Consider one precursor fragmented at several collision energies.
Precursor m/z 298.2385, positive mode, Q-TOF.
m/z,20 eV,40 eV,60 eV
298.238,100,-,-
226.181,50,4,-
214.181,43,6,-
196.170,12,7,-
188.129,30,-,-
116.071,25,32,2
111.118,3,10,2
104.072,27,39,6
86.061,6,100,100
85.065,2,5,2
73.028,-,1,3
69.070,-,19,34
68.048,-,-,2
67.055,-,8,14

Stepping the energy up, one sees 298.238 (C17H32NO3+) lose its lead to 86.061 (C4H8NO+).
ADDUCT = [M+H]+
FORMULA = C17H31NO3
SMILES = C(=O)(CCOC1CCOCC1)N(C)C1C(C)CCCC1C
